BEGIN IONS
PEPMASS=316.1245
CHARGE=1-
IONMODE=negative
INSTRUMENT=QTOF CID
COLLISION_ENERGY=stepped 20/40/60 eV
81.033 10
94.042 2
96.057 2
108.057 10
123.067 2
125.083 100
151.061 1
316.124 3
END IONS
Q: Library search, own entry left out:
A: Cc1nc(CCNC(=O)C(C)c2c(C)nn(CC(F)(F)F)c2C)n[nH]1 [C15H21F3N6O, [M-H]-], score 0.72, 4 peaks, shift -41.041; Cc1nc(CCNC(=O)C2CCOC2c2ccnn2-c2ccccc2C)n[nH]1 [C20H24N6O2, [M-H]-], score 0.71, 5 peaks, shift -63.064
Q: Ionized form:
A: [M-H]-
Q: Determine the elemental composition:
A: C15H19N5OS
Q: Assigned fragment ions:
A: 125.083 C5H9N4-, 108.057 C5H6N3-
Q: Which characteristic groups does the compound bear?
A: urea; thioether; benzene ring
Q: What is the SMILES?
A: O=C(NCCCc1nc[nH]n1)NC1CCSc2ccccc21
